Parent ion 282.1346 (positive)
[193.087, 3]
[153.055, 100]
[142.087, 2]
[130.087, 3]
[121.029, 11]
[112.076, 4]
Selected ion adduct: [M+H]+. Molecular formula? C14H19NO5. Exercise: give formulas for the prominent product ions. 153.055 C8H9O3+, 121.029 C7H5O2+, 112.076 C6H10NO+. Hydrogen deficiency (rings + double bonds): 6. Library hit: methyl 5-({1-[1-(hydroxymethyl)cyclopropyl]-N-methylformamido}methyl)-2-methylfuran-3-carboxylate. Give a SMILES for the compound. N(C)(Cc1cc(C(=O)OC)c(C)o1)C(=O)C1(CO)CC1. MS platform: Bruker timsTOF Pro 2. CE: 20 eV.
